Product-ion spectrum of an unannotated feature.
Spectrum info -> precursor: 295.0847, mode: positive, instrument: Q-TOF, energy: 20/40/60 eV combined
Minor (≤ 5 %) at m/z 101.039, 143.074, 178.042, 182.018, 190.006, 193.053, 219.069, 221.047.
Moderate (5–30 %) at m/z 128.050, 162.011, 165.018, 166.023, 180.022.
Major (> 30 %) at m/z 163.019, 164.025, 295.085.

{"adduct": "[M+H]+", "neutral_mass": "294.0771", "precursor_ion": "C14H16ClN2O3+", "fragments": "164.025 C9H7ClN+, 162.011 C9H5ClN+, 128.050 C9H6N+", "formula": "C14H15ClN2O3", "rdbe": "8", "groups": "amide, alcohol, benzene ring, pyridine, aryl chloride", "smiles": "OCC(O)CN(C)C(=O)c1ccnc2cc(Cl)ccc12"}
